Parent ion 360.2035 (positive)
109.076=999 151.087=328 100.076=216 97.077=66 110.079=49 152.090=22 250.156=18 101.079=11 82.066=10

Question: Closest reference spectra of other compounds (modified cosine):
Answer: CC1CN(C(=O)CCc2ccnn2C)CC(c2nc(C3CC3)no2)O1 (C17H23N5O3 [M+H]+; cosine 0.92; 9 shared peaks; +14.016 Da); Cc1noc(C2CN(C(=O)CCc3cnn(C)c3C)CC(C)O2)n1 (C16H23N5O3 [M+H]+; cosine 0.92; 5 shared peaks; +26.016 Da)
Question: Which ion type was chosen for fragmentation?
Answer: [M+H]+
Question: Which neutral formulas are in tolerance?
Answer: C18H25N5O3 (+1.3 ppm), C14H29F3N3O2P (+3.5 ppm), C13H31F2N5S2 (-7.4 ppm); 40 CHNOPSFCl formulas within 10 ppm
Question: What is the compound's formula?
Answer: C18H25N5O3
Question: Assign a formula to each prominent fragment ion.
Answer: 151.087 C8H11N2O+; 109.076 C6H9N2+; 100.076 C5H10NO+; 97.077 C5H9N2+
Question: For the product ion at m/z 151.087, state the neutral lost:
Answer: C10H15N3O2
Question: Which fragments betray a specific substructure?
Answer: 100.076 = methylene-morpholinium
Question: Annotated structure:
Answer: Cc1c(CCC(=O)N2CCOC(C)C2c2nc(C3CC3)no2)cnn1C
Question: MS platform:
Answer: Bruker timsTOF Pro 2
Question: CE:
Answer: 40 eV
Question: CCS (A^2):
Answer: 183.3
